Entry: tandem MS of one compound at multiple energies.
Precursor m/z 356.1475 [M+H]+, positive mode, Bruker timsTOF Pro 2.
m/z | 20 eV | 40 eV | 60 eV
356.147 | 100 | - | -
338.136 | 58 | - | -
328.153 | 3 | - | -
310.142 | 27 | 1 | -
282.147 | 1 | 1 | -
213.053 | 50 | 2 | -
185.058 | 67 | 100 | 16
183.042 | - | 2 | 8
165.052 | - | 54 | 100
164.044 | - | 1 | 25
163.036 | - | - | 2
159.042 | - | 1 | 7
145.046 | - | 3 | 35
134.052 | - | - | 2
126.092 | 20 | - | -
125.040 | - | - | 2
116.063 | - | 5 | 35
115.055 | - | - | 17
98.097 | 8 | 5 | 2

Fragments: 338.136 C18H19F3NO2+; 310.142 C17H19F3NO+; 213.053 C11H8F3O+; 185.058 C10H8F3+; 126.092 C7H12NO+
Formula: C18H20F3NO3
Smiles: CC1CC(C(=O)O)CN(C(=O)C2(c3cccc(C(F)(F)F)c3)CC2)C1
Name: 5-methyl-1-{1-[3-(trifluoromethyl)phenyl]cyclopropanecarbonyl}piperidine-3-carboxylic acid
